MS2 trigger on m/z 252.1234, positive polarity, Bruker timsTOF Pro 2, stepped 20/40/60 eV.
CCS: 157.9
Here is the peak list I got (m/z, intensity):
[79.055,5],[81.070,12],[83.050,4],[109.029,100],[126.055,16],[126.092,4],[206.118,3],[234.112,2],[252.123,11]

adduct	[M+H]+
formula	C13H17NO4
smiles	N(C(=O)c1ccoc1C)C1CCC(C(=O)O)CC1
